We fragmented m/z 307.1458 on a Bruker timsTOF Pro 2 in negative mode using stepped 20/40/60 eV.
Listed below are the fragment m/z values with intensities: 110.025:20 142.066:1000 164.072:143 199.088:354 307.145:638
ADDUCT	[M-H]-
NEUTRAL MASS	308.1525
PRECURSOR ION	C19H19N2O2-
FRAGMENTS	199.088 C12H11N2O-; 164.072 C9H10NO2-; 142.066 C10H8N-
FORMULA	C19H20N2O2
RDBE	11
GROUPS	amide, benzene ring
SMILES	O=C(CNC(=O)C1CC=CCC1)Nc1cccc2ccccc12
